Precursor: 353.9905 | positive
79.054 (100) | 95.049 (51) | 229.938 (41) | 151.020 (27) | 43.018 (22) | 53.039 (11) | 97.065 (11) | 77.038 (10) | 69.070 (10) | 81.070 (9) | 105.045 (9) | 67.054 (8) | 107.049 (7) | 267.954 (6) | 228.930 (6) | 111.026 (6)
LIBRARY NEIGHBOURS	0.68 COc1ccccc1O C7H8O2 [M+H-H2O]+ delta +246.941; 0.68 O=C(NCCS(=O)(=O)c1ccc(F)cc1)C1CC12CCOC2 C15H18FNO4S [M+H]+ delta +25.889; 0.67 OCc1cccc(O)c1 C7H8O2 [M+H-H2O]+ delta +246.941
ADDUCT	[M+H]+
NEUTRAL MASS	352.9834
FORMULA	C13H12BrN3O2S
RDBE	9
GROUPS	lactone, thioether, pyridine, imidazole, aryl bromide
SMILES	O=C1OC(CSc2nc3ncc(Br)cc3[nH]2)CC12CC2
INSTRUMENT	Orbitrap ID-X
COLLISION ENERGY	NCE 60%
